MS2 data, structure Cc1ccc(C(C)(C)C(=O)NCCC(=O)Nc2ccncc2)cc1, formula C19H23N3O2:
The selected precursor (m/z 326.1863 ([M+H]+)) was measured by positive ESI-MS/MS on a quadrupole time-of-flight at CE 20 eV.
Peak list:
95.061/100 = C5H7N2+ | 133.102/7 = C10H13+ | 149.072/30 = C8H9N2O+ | 232.134/10 = C14H18NO2+ | 326.187/99 = C19H24N3O2+
CCS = 186.0
